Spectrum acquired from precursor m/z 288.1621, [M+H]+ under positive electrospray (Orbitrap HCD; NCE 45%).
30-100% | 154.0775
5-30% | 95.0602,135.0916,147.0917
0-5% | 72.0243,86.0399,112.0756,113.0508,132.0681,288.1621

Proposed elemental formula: C15H18FN5. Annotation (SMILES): Cc1cc(C)nc(C2CN(c3nc(C)nc(C)c3F)C2)n1.
